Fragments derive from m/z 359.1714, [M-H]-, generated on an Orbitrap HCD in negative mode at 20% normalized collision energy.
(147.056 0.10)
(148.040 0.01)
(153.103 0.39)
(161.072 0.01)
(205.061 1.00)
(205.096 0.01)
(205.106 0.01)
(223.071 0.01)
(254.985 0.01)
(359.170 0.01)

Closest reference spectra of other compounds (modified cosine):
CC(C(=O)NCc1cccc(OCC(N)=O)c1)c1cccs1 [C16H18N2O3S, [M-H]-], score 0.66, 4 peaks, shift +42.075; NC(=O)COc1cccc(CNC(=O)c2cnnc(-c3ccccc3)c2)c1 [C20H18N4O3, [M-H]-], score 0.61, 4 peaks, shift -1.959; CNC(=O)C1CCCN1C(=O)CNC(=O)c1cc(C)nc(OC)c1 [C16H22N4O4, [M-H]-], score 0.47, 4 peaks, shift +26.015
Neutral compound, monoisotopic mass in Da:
360.1798
Which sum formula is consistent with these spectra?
C18H24N4O4
Annotate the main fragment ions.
205.061 C10H9N2O3-, 153.103 C8H13N2O-, 147.056 C8H7N2O-
RDB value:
9
Please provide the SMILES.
NC(=O)COc1cccc(CNC(=O)N2CCCC2C(=O)NC2CC2)c1
